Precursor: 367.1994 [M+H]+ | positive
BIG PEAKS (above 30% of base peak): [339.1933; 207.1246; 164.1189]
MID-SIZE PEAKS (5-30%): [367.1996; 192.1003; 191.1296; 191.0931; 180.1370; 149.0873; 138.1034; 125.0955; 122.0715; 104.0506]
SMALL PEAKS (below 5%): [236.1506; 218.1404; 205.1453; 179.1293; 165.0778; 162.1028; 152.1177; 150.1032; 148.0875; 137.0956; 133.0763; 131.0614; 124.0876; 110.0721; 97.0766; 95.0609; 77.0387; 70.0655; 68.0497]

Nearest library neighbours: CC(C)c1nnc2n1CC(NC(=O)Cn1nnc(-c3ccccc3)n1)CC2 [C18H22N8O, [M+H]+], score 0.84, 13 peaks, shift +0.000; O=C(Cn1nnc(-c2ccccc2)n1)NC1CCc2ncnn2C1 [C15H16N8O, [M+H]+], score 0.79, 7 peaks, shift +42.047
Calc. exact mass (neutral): 366.1917
Suggest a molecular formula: C18H22N8O
Formula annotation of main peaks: 218.1404 C11H16N5+; 207.1246 C10H15N4O+; 191.1296 C10H15N4+; 191.0931 C9H11N4O+; 164.1189 C9H14N3+; 148.0875 C8H10N3+; 138.1034 C7H12N3+; 122.0715 C6H8N3+
Functional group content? amide; benzene ring
Output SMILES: CC(C)c1nc2n(n1)CC(NC(=O)Cn1nnc(-c3ccccc3)n1)CC2
MS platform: Bruker timsTOF Pro 2
Energy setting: 20/40/60 eV combined
CCS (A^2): 181.9
